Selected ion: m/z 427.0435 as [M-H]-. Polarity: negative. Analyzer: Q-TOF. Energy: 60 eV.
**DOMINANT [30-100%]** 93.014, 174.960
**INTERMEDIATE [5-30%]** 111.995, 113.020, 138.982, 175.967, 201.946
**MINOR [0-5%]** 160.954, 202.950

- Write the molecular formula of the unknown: C19H16Cl2F2N2O3
- Proposed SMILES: O=C(Nc1cc(Cl)c(O)c(Cl)c1)C1CCN(C(=O)c2ccc(F)cc2F)CC1
